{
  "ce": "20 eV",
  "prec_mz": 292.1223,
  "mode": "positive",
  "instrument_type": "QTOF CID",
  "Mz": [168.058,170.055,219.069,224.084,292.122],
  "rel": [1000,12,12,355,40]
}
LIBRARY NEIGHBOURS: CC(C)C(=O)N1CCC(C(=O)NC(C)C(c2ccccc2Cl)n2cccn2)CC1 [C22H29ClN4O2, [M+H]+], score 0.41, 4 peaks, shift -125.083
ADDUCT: [M+H]+
FORMULA: C15H18ClN3O
GROUPS: amide, benzene ring, pyrazole, aryl chloride
SMILES: CCC(=O)NC(C)C(c1ccccc1Cl)n1cccn1
